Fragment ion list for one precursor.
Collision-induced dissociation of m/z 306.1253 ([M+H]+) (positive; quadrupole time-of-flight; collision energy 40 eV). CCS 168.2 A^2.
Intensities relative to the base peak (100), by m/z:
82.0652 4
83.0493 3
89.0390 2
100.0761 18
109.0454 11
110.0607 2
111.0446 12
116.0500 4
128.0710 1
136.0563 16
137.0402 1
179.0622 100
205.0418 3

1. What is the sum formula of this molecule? C15H16FN3O3
2. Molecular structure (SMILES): NC(=O)CCCCC(=O)Nc1nc(-c2ccccc2F)co1
3. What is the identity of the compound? N'-[4-(2-fluorophenyl)-1,3-oxazol-2-yl]hexanediamide
